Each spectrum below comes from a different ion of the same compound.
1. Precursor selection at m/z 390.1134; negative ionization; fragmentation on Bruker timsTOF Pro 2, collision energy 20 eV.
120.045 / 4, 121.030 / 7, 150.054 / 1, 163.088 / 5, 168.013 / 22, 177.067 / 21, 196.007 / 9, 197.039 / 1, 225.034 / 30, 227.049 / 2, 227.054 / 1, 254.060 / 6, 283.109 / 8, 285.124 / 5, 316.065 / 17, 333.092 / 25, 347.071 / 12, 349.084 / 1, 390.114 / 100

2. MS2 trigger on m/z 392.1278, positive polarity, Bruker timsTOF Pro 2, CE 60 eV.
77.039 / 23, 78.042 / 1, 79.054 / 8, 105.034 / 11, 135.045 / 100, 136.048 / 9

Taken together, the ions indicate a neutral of 391.1207 from 390.1134 as [M-H]-; 391.1205 from 392.1278 as [M+H]+.
{"formula": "C18H21N3O5S", "fragments": "from the [M+H]+ precursor, 135.045 C8H7O2+; 105.034 C7H5O+; 79.054 C6H7+; 77.039 C6H5+", "smiles": "CNS(=O)(=O)c1ccc(CNC(=O)N(C)Cc2ccc3c(c2)OCO3)cc1"}
